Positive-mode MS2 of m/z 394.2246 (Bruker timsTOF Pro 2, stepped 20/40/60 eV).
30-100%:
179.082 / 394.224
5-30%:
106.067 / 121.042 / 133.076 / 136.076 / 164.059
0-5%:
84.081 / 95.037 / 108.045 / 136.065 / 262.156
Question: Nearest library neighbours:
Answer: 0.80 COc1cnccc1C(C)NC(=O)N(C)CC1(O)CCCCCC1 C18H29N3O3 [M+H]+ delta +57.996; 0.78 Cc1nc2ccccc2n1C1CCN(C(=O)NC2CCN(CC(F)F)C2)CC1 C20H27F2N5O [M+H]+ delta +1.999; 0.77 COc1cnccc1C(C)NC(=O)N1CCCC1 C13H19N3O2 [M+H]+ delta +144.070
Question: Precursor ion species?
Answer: [M+H]+
Question: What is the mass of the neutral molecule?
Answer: 393.2165
Question: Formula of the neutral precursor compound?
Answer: C22H27N5O2
Question: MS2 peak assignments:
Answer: 179.082 C9H11N2O2+, 136.076 C8H10NO+, 133.076 C8H9N2+
Question: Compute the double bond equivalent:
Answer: 12
Question: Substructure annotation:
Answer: methoxy; urea; benzene ring; pyridine; piperidine; imidazole
Question: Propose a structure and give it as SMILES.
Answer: COc1cnccc1C(C)NC(=O)N1CCC(n2c(C)nc3ccccc32)CC1
Question: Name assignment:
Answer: N-[1-(3-methoxypyridin-4-yl)ethyl]-4-(2-methyl-1H-1,3-benzodiazol-1-yl)piperidine-1-carboxamide
